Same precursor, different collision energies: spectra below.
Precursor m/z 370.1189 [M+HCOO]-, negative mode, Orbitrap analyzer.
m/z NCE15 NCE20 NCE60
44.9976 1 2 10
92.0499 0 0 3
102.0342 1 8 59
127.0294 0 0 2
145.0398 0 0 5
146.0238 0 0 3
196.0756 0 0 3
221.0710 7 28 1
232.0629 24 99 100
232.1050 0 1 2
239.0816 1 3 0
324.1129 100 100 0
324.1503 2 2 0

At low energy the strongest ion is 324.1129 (C21H14N3O-), but at high energy 232.0629 (C15H8N2O-) outgrows it.
Q: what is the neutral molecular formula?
C21H15N3O
Proper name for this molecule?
2-[(4-cyanobenzylidene)amino]-N-phenylbenzamide
Elucidated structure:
N#Cc1ccc(C=Nc2ccccc2C(=O)Nc2ccccc2)cc1
